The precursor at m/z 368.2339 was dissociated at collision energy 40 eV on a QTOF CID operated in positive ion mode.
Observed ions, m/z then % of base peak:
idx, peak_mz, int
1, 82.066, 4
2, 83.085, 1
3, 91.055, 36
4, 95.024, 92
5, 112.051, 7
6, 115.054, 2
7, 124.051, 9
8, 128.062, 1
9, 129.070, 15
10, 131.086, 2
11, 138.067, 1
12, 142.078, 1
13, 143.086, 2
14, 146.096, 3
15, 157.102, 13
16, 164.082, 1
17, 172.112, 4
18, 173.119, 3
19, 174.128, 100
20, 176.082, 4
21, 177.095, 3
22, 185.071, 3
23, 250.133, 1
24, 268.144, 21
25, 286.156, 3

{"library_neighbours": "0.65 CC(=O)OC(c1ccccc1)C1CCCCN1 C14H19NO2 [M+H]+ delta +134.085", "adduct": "[M+H]+", "candidate_formulas": "C22H29N3O2 (+1.8 ppm), C10H26F5N9 (+9.5 ppm), C14H30FN5O5 (+9.6 ppm); 33 CHNOPSFCl formulas within 10 ppm", "formula": "C22H29N3O2", "fragments": "268.144 C16H18N3O+; 174.128 C12H16N+; 129.070 C10H9+; 95.024 C4H3N2O+; 91.055 C7H7+", "smiles": "O=C(c1ccn(C2CCCCC2)n1)N1CCCC(CO)(c2ccccc2)C1", "name": "[1-(1-cyclohexyl-1H-pyrazole-3-carbonyl)-3-phenylpiperidin-3-yl]methanol"}
